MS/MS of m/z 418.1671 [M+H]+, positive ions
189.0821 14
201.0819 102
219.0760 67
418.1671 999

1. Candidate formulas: C23H20FN5O2 (-0.7 ppm), C20H24ClF4N3 (+0.8 ppm), C13H26F3N7OS2 (+1.4 ppm), C16H25F5N3O2P (-1.5 ppm); 64 CHNOPSFCl formulas within 5 ppm
2. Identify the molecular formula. C23H20FN5O2
3. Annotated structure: Cc1c[nH]c(=O)n1-c1cccc(C(=O)N2CCc3c(ncn3-c3ccc(F)cc3)C2)c1
4. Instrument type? Orbitrap ID-X
5. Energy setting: NCE 20
